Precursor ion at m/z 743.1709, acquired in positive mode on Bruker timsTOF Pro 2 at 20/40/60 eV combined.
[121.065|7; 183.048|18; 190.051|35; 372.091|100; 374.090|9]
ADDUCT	[2M+H]+
NEUTRAL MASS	371.0827
FORMULA	C19H17NO5S
FRAGMENTS	372.091 C19H18NO5S+, 190.051 C10H8NO3+, 183.048 C9H11O2S+
GROUPS	amide, sulfone, benzene ring
SMILES	CC(NC(=O)c1cc(=O)c2ccccc2o1)c1ccc(S(C)(=O)=O)cc1
